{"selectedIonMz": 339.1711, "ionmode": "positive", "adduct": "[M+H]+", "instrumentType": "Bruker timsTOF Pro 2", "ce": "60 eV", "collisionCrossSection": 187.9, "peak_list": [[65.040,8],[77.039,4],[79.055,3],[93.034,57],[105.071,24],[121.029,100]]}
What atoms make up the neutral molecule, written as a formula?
C20H22N2O3
State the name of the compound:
1-[4-(1-phenylethoxy)benzoyl]pyrrolidine-3-carboxamide
Structure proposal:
CC(Oc1ccc(C(=O)N2CCC(C(N)=O)C2)cc1)c1ccccc1
